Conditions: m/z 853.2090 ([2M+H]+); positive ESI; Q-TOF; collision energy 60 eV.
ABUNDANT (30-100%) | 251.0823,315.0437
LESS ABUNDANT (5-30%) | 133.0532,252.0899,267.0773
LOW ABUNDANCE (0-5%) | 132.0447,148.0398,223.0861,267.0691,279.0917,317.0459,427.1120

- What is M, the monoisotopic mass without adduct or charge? 426.0998
- Which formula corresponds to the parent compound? C20H18N4O5S
- Label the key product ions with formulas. 315.0437 C15H11N2O4S+, 132.0447 C8H6NO+
- Structure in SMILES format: Cc1noc(NS(=O)(=O)c2ccc(NC(=O)COc3ccccc3C#N)cc2)c1C
- What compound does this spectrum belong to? 2-(2-cyanophenoxy)-N-{4-[(3,4-dimethyl-1,2-oxazol-5-yl)sulfamoyl]phenyl}acetamide
